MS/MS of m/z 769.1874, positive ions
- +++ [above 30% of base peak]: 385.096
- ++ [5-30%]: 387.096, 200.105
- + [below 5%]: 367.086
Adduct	[2M+H]+
Formula	C18H16N4O4S
Instrument	Bruker timsTOF Pro 2
Collision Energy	20/40/60 eV combined
Ccs	256.4
